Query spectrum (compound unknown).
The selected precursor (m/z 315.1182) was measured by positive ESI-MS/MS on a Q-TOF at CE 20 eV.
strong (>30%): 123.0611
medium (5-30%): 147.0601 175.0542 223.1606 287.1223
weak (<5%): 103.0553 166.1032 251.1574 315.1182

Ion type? [M+H]+. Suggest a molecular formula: C14H19FN2O3S. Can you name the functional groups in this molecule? lactam; sulfonamide; benzene ring; piperazine; aryl fluoride. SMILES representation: CCC1C(=O)NCCN1S(=O)(=O)Cc1ccc(C)cc1F.
